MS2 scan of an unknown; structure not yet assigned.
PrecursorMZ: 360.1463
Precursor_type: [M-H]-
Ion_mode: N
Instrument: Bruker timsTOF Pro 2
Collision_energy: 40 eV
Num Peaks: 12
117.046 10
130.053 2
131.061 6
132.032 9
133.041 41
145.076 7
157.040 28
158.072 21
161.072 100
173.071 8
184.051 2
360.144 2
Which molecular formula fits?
C20H19N5O2
2D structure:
CCn1c(=O)n(CC(=O)Nc2cccc(-n3cccn3)c2)c2ccccc21
